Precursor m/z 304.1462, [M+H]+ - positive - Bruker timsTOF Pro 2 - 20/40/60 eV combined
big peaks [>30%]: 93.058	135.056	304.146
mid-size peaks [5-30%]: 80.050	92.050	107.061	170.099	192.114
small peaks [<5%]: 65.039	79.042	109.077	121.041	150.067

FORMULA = C16H18FN3O2
GROUPS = urea; benzene ring; pyridine; aryl fluoride
SMILES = n1cccc(CNC(=O)NCC(C)Oc2cccc(F)c2)c1
NAME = 1-[2-(3-fluorophenoxy)propyl]-3-[(pyridin-3-yl)methyl]urea
